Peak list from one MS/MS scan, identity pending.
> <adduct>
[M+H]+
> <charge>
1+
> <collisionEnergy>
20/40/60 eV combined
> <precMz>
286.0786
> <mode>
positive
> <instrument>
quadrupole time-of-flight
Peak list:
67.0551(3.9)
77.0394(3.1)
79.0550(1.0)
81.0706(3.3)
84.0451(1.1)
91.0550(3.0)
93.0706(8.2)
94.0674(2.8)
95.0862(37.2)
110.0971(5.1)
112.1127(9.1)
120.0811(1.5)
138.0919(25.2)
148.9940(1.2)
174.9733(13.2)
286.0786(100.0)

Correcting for [M+H]+, the parent compound comes out at 286.0786 - 1.0073 = 285.0713 Da.
10 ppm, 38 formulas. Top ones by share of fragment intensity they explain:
C8H17FN3O3PS +0.3 ppm, 100%
C12H16ClN3OS +3.7 ppm, 98%
C11H16N3O2PS +4.3 ppm, 98%
C8H14F2N3O4P +8.2 ppm, 100%
No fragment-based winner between C12H16ClN3OS and C8H14F2N3O4P; C12H16ClN3OS is assigned (+3.7 ppm, RDBE 6).
Annotated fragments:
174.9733 C5H4ClN2OS+, loss of C7H13N
138.0919 C8H12NO+, loss of C4H5ClN2S
112.1127 C7H14N+, loss of C5H3ClN2OS
110.0971 C7H12N+, loss of C5H5ClN2OS
95.0862 C7H11+, loss of C5H6ClN3OS
93.0706 C7H9+, loss of C5H8ClN3OS
67.0551 C5H7+, loss of C7H10ClN3OS
Bond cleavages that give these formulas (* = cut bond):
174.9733 *C(=O)Nc1snc(C)c1Cl
138.0919 *C(=O)N1CC2CCCC1C2
112.1127 *N1CC2CCCC1C2
110.0971 *N1CC2CCCC1C2
The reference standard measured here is N-(4-chloro-3-methyl-1,2-thiazol-5-yl)-6-azabicyclo[3.2.1]octane-6-carboxamide, C12H16ClN3OS, Cc1nsc(NC(=O)N2CC3CCCC2C3)c1Cl.
